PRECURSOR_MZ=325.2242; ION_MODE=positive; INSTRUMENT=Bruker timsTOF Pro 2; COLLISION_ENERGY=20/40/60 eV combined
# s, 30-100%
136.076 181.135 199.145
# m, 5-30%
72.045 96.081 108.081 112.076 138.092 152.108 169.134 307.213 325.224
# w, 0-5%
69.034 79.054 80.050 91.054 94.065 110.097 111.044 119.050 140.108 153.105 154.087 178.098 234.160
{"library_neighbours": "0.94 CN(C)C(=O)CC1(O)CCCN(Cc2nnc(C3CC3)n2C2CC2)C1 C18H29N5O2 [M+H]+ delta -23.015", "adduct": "[M+H]+", "formula": "C16H28N4O3", "groups": "amide, alcohol, tertiary amine, piperidine", "smiles": "CC(C)Cc1noc(CN2CCCC(O)(CC(=O)N(C)C)C2)n1"}
